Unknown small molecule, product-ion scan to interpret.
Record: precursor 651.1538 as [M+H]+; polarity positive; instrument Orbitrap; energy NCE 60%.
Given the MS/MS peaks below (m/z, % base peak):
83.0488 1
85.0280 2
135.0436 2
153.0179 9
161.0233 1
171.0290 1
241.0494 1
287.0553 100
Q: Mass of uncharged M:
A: 650.1483
Q: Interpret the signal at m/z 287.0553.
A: C15H11O6+
Q: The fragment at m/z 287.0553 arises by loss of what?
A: C14H20O11
Q: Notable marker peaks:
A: 153.0179 = flavonoid A-ring RDA ion (1,3A+)
Q: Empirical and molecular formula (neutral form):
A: C29H30O17
Q: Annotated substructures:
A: carboxylic acid, ester, phenol, alcohol, glycoside, benzene ring
Q: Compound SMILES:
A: CC(=O)OC1C(O)C(C)OC(OC2C(Oc3cc(O)c4c(=O)cc(-c5ccc(O)c(O)c5)oc4c3)OC(C(=O)O)C(O)C2O)C1O
